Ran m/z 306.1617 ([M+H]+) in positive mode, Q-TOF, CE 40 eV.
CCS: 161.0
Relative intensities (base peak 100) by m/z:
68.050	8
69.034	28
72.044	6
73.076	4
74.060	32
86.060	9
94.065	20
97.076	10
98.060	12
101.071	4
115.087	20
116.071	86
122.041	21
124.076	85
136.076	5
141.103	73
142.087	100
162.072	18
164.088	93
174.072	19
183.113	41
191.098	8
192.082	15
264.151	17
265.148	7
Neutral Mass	305.1540
Precursor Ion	C16H21FN3O2+
Fragments	164.088 C10H11FN+, 141.103 C7H13N2O+, 124.076 C7H10NO+
Formula	C16H20FN3O2
Rdbe	8
Groups	amide, aniline nitrogen, benzene ring, pyrrolidine, aryl fluoride
Smiles	CC(=O)N1CC(NC(=O)C2CCN(c3ccccc3F)C2)C1
